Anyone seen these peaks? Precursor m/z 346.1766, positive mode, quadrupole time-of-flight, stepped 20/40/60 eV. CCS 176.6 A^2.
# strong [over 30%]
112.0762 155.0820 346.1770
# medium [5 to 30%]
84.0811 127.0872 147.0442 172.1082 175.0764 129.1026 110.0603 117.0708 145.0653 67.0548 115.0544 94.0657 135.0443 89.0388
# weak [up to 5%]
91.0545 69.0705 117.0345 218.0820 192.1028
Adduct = [M+H]+
Neutral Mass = 345.1689
Precursor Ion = C18H24N3O4+
Fragments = 175.0764 C11H11O2+, 172.1082 C7H14N3O2+, 155.0820 C7H11N2O2+, 147.0442 C9H7O2+, 129.1026 C6H13N2O+, 127.0872 C6H11N2O+, 112.0762 C6H10NO+, 84.0811 C5H10N+
Diagnostic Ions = 84.0811 = tetrahydropyridinium (piperidine type)
Formula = C18H23N3O4
Rdbe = 9
Groups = amide; urea; benzene ring; piperidine
Smiles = NC(=O)C1CCN(C(=O)NCC2(c3ccc4c(c3)OCO4)CC2)CC1
